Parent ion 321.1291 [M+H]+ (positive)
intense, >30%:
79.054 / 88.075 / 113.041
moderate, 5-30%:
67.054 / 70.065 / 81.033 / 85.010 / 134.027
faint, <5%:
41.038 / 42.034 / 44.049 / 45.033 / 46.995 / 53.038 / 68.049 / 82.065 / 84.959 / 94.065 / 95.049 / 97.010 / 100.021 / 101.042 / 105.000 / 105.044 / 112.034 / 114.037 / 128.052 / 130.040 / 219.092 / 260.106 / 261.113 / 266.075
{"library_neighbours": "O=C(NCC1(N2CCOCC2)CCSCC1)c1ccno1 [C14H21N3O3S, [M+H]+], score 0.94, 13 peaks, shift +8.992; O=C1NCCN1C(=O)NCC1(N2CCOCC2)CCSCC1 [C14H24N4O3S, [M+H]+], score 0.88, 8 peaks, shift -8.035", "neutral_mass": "320.1228", "candidate_formulas": "C21H17FO2 (+1.8 ppm), C13H24N2O3S2 (-3.2 ppm), C11H23F3N2OS2 (+4.5 ppm); 26 CHNOPSFCl formulas within 5 ppm", "formula": "C13H24N2O3S2", "fragments": "113.041 C6H9S+; 88.075 C4H10NO+; 85.010 C4H5S+", "smiles": "O=S(=O)(NCC1(N2CCOCC2)CCSCC1)C1CC1", "instrument": "Orbitrap ID-X", "collision_energy": "60% (normalized)"}
